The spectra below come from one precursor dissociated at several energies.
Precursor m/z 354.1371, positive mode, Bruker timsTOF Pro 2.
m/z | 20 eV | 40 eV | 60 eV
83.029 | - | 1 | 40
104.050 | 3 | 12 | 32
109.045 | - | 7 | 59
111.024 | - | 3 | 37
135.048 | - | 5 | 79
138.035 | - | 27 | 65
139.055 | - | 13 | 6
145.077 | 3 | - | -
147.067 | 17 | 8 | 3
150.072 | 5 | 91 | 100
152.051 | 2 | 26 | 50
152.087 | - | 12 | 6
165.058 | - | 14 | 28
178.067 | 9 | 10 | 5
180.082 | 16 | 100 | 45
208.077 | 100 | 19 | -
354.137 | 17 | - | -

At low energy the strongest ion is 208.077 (C11H11FNO2+), but at high energy 150.072 (C9H9FN+) outgrows it.
- By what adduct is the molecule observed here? [M+H]+
- Major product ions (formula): 208.077 C11H11FNO2+, 180.082 C10H11FNO+, 178.067 C10H9FNO+, 152.087 C9H11FN+, 152.051 C8H7FNO+, 150.072 C9H9FN+, 147.067 C7H7N4+, 139.055 C8H8FO+
- Which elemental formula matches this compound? C18H16FN5O2
- Structure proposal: c1cccc(-c2nnn(C(C)C(=O)N3CCOc4cc(F)ccc43)n2)c1
